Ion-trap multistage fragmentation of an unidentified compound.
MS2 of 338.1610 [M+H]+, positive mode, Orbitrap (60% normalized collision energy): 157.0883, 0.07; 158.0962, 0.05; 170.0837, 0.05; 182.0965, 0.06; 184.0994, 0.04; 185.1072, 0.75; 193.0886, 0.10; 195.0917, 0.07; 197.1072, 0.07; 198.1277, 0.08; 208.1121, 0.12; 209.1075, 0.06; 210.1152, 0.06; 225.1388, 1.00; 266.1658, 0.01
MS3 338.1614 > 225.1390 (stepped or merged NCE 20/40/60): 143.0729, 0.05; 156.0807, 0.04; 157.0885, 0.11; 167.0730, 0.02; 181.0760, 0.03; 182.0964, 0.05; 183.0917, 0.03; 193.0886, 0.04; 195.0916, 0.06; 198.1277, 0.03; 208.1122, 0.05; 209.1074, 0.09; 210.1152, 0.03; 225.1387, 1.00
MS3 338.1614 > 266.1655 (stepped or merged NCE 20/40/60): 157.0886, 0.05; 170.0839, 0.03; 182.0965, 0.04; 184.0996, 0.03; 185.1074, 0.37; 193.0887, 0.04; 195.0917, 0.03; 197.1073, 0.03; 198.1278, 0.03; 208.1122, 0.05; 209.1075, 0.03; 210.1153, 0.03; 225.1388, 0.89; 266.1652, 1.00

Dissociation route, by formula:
C18H20N5O2+ -(C3H3N3O2)-> C15H17N2+
1. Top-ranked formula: C18H19N5O2
2. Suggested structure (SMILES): CCc1cc(N2CCC(n3cc(C(=O)O)nn3)C2)c2ccccc2n1
